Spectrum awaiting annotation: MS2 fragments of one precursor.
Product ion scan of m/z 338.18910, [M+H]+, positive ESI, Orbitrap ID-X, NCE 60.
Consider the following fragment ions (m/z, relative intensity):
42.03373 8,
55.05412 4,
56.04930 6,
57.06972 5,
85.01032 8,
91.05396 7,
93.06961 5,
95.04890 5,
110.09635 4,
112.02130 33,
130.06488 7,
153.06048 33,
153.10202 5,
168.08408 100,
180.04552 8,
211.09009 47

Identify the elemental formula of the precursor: C17H28N3O2S+
Ion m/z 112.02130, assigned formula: C5H6NS+
What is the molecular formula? C17H27N3O2S
How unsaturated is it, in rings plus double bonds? 6
Groups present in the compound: urea; piperidine; thiazole
In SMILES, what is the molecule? CC(C)(C)c1nc(CCNC(=O)N2CCC3(CCO3)CC2)cs1
